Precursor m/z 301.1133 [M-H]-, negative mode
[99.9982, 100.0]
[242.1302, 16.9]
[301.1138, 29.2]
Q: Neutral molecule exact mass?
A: 302.1201
Q: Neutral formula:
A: C15H18N4OS
Q: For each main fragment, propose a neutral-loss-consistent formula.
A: 99.9982 C2H2N3S-
Q: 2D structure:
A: O=C(Nc1nncs1)NC(c1ccccc1)C1CCCC1
Q: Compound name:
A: 1-[cyclopentyl(phenyl)methyl]-3-(1,3,4-thiadiazol-2-yl)urea
Q: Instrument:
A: Bruker timsTOF Pro 2
Q: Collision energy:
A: 20 eV
Q: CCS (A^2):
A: 178.5
